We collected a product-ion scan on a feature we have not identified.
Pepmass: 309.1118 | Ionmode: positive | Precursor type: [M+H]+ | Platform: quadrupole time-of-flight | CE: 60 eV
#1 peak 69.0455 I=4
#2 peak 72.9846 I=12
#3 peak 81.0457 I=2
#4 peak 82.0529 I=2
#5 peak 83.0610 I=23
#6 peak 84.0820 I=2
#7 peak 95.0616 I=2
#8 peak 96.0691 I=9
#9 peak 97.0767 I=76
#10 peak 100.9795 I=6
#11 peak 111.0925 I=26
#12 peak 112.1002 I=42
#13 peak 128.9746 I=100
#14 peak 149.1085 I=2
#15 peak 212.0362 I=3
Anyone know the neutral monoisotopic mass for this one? 308.1040. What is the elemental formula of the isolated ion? C14H18ClN4O2+. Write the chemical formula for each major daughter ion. 128.9746 C5H2ClO2+; 112.1002 C6H12N2+; 111.0925 C6H11N2+; 100.9795 C4H2ClO+; 97.0767 C5H9N2+; 96.0691 C5H8N2+; 83.0610 C4H7N2+; 72.9846 C3H2Cl+. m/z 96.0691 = C5H8N2+. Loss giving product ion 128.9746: C9H16N4. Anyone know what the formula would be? C14H17ClN4O2. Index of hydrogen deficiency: 8. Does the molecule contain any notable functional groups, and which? amide, tertiary amine, piperazine, furan, imidazole, aryl chloride. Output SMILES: CCN1CCN(C(=O)c2ccc(Cl)o2)CC1c1ncc[nH]1.
